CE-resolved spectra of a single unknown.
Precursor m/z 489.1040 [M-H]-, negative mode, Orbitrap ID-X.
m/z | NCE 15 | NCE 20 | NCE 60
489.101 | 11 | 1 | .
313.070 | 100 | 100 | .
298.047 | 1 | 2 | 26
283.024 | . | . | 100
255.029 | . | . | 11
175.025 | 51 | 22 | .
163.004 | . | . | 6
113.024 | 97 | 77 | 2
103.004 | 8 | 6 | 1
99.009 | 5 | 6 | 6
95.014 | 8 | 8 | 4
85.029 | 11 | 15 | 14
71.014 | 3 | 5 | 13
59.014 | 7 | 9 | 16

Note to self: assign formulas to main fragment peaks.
298.047 C16H10O6-; 175.025 C6H7O6-; 113.024 C5H5O3-; 85.029 C4H5O2-; 71.014 C3H3O2-; 59.014 C2H3O2-
Anyone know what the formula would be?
C23H22O12
Library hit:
Comanthoside B
Annotation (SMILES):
COc1ccc(-c2cc(=O)c3c(O)c(OC)c(OC4OC(C(=O)O)C(O)C(O)C4O)cc3o2)cc1
